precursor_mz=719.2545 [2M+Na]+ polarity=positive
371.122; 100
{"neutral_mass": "348.1321", "formula": "C17H20N2O6", "precursor_ion": "C34H40N4NaO12+", "instrument": "Bruker timsTOF Pro 2", "collision_energy": "60 eV", "ccs": "246.1"}
